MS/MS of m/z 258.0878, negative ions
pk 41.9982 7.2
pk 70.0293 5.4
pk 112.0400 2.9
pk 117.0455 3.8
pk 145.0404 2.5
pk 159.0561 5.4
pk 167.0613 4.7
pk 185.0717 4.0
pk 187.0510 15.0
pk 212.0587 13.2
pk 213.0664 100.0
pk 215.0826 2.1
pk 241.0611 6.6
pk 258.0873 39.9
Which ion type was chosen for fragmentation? [M-H]-. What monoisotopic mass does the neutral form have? 259.0957. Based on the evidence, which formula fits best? C13H13N3O3. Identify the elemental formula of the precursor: C13H12N3O3-. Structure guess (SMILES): Nc1cccc2c1CN(C1CCC(=O)NC1=O)C2=O. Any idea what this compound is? Lenalidomide. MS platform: Orbitrap ID-X, MSn scans merged into one pseudo-MS2. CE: stepped or merged NCE 20/30/40/60.
